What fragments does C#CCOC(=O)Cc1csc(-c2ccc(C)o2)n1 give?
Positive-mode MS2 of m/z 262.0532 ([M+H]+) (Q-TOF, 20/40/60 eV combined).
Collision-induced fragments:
mz=70.9948 I=13.1
mz=108.0446 I=14.4
mz=136.0219 I=3.9 ann=C7H6NS+
mz=178.0327 I=100.0 ann=C9H8NOS+
mz=262.0536 I=13.4 ann=C13H12NO3S+
